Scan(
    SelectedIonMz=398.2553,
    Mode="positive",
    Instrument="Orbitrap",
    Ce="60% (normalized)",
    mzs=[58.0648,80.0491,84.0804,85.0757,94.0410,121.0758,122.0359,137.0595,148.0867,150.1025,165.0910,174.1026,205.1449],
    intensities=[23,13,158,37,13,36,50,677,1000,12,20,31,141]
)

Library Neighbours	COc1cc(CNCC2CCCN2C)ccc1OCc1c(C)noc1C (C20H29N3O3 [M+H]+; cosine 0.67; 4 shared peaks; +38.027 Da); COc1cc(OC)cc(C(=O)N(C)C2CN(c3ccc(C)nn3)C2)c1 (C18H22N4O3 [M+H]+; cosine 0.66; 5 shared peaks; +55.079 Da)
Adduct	[M+H]+
Neutral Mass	397.2478
Formula	C22H31N5O2
Name	1-{6-[(4-ETHOXY-3-METHOXYPHENYL)METHYL]-5H,6H,7H,8H-PYRIDO[4,3-D]PYRIMIDIN-2-YL}-4-METHYLPIPERAZINE
Smiles	CCOc1ccc(CN2CCc3nc(N4CCN(C)CC4)ncc3C2)cc1OC
